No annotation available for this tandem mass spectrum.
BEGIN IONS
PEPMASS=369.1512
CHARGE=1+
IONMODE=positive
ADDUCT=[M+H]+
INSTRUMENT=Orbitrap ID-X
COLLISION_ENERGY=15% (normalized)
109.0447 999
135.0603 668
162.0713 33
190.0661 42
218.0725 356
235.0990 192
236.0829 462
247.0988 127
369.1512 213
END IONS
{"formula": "C20H18F2N4O", "smiles": "Cc1c(C(=O)NC2CC2c2cccc(F)c2)nnn1Cc1ccc(F)cc1"}
